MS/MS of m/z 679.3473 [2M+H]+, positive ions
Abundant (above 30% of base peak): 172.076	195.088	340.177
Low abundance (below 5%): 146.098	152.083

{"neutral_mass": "339.1695", "formula": "C18H21N5O2", "fragments": "340.177 C18H22N5O2+, 195.088 C8H11N4O2+, 172.076 C11H10NO+", "smiles": "CCn1c(C(=O)N2CCC(c3nc(=O)[nH][nH]3)CC2)cc2ccccc21", "instrument": "Bruker timsTOF Pro 2", "collision_energy": "40 eV", "ccs": "242.7"}
